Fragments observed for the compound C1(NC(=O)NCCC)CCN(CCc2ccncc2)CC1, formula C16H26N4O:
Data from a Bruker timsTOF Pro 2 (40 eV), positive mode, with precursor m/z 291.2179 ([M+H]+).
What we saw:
S [>30%]: m/z 70.0664 [C4H8N+],113.1083 [C6H13N2+],139.0876 [C7H11N2O+],155.1187 [C8H15N2O+],189.1392 [C12H17N2+]
M [5-30%]: m/z 96.0819 [C6H10N+],106.0661 [C7H8N+],135.0923 [C8H11N2+],160.1125 [C11H14N+],198.1605 [C10H20N3O+]
W [<5%]: m/z 84.0817 [C5H10N+],232.1450 [C13H18N3O+]
CCS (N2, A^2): 170.3
